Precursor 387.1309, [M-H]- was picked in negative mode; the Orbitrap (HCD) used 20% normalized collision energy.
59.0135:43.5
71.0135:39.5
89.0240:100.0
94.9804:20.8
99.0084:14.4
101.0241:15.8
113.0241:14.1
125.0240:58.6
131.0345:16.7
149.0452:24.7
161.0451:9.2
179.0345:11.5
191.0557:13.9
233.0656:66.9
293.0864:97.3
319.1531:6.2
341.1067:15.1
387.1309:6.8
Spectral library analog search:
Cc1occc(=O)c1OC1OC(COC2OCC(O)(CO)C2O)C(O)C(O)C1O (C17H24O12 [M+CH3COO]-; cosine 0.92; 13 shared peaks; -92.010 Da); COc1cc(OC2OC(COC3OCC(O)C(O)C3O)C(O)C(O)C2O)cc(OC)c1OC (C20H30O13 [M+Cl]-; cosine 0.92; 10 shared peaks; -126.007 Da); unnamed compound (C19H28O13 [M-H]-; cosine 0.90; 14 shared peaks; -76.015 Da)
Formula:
C17H24O10
Which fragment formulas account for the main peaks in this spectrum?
293.0864 C11H17O9-; 233.0656 C9H13O7-; 125.0240 C6H5O3-; 89.0240 C3H5O3-; 59.0135 C2H3O2-
Number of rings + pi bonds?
6
Classification:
Organooxygen compounds / Carbohydrates and carbohydrate conjugates
Which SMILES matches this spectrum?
OCC1(O)COC(OCC2OC(Oc3ccccc3)C(O)C(O)C2O)C1O
